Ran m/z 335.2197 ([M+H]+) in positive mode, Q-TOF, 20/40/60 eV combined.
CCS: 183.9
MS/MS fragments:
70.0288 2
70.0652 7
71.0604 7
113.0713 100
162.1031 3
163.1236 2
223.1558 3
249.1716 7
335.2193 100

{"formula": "C16H26N6O2", "smiles": "COCc1n[nH]c(C2CN(CCN3CCNC3=O)CC2C2CC2)n1"}
